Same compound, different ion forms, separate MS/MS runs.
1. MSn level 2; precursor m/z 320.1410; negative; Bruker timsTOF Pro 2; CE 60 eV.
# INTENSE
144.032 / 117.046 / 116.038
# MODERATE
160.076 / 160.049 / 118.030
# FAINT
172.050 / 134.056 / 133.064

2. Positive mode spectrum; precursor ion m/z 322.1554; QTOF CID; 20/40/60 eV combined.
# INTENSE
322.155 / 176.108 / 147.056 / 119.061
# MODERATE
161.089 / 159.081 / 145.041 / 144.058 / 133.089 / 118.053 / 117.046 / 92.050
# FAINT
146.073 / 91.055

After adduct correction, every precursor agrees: 321.1483 from 320.1410 as [M-H]-, 321.1481 from 322.1554 as [M+H]+.
FORMULA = C19H19N3O2
FRAGMENTS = from the [M-H]- precursor, 160.076 C10H10NO-, 144.032 C8H4N2O-, 117.046 C7H5N2-, 116.038 C7H4N2-
SMILES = c1cc(C2CCCN2C(=O)c2c[nH]c3ncccc23)ccc1OC
